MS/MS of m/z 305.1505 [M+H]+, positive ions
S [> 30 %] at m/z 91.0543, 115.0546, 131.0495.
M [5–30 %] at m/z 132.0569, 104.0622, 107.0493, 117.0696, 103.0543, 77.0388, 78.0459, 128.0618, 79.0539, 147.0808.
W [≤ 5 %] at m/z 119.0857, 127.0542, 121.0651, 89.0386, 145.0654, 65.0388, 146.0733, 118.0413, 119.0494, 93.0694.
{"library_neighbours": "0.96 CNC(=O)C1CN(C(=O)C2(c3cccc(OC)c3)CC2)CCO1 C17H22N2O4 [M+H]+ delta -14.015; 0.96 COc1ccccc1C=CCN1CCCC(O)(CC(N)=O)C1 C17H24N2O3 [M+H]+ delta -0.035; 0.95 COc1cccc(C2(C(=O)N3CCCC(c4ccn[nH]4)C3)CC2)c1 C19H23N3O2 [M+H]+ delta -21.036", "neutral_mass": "304.1423", "formula": "C16H20N2O4", "fragments": "132.0569 C9H8O+, 131.0495 C9H7O+, 117.0696 C9H9+, 115.0546 C9H7+, 107.0493 C7H7O+, 104.0622 C8H8+, 103.0543 C8H7+, 91.0543 C7H7+", "rdbe": "8", "smiles": "COc1cccc(C2(C(=O)N3CCC(O)(C(N)=O)C3)CC2)c1", "instrument": "Bruker timsTOF Pro 2", "collision_energy": "60 eV", "ccs": "170.4"}
